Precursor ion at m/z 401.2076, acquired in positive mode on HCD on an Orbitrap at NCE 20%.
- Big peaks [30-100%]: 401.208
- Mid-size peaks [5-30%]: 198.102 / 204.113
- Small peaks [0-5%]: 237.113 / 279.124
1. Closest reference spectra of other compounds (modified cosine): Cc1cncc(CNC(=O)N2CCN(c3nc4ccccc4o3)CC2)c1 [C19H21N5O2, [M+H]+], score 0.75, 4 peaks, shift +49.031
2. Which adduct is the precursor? [M+H]+
3. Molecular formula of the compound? C23H24N6O
4. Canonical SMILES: Cc1ccc(-c2nc3cnccn3c2NCCC(=O)NC(C)c2ccccn2)cc1
